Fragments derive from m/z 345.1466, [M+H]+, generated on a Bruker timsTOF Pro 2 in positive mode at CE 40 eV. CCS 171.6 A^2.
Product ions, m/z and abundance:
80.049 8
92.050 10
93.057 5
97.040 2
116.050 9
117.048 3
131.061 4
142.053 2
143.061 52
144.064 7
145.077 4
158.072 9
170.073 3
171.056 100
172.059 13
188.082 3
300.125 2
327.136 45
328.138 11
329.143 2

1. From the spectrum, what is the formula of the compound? C19H16N6O
2. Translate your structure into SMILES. n1(Cc2ccncc2)ccc(NC(=O)c2cccc(-n3cccn3)c2)n1
